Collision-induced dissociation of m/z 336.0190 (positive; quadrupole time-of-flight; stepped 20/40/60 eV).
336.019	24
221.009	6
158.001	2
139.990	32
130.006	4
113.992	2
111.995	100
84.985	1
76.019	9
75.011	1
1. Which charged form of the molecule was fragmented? [M+H]+
2. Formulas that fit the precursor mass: C11H8ClF2N3O5 (-1.0 ppm), C13H7F2N5S2 (+1.9 ppm), C12H9ClF3N3OS (+3.1 ppm); 100 CHNOPSFCl formulas within 10 ppm
3. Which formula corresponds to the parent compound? C12H9ClF3N3OS
4. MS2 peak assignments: 221.009 C8H5ClF3N2+, 139.990 C6H3ClNO+
5. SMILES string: Cc1csc(N(CC(F)(F)F)C(=O)c2cc(Cl)ccn2)n1
